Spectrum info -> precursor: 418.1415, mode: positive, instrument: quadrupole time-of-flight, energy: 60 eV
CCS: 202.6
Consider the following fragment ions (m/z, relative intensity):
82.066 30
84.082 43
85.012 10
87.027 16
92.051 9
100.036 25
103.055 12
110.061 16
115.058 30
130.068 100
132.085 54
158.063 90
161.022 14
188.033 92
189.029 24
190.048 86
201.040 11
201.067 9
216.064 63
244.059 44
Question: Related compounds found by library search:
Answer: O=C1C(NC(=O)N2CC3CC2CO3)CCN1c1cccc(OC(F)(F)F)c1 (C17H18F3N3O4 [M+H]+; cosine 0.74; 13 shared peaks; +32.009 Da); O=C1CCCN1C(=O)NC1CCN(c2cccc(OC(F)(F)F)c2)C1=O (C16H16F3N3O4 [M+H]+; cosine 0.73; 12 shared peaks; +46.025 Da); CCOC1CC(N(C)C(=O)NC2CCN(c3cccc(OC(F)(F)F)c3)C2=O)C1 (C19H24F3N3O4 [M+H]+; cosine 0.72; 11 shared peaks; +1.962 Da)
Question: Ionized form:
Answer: [M+H]+
Question: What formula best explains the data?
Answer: C18H22F3N3O3S
Question: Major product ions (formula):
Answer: 190.048 C8H7F3NO+; 188.033 C8H5F3NO+; 130.068 C6H12NS+
Question: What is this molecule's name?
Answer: 3-[(methylsulfanyl)methyl]-N-{2-oxo-1-[3-(trifluoromethoxy)phenyl]pyrrolidin-3-yl}pyrrolidine-1-carboxamide
Question: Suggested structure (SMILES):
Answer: CSCC1CCN(C(=O)NC2CCN(c3cccc(OC(F)(F)F)c3)C2=O)C1
